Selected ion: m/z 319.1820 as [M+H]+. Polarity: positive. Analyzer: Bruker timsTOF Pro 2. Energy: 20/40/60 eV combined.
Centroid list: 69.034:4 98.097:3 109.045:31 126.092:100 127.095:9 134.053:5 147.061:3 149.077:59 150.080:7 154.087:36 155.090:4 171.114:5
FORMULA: C18H23FN2O2
SMILES: CCC(C(=O)NC1CCCc2ccc(F)cc21)N1CCCC1=O
